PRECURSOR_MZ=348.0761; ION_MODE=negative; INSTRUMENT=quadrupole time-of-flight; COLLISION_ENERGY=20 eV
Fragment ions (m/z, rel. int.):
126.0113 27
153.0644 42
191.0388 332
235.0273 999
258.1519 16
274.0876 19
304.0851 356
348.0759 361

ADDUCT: [M-H]-
NEUTRAL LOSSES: CO2 (carbon dioxide) to 304.0851
FORMULA: C16H16ClN3O4
SMILES: Cc1c(C(=O)N2CCOCC2C(=O)O)cnn1-c1ccccc1Cl
